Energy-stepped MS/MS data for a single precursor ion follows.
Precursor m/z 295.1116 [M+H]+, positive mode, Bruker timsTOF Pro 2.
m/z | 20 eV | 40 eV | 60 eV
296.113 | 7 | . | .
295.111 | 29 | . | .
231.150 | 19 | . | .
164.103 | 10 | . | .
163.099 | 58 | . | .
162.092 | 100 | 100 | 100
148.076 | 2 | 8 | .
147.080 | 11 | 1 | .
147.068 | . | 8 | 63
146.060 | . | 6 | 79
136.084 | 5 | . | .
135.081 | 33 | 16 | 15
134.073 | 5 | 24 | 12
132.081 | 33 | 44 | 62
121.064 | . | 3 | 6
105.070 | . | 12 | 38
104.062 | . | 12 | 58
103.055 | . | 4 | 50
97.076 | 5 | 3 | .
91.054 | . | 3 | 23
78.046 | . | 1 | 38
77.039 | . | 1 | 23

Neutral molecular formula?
C14H18N2O3S
Identify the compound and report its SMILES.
COc1cccc2c1CCN(S(=O)(=O)CCCC#N)C2
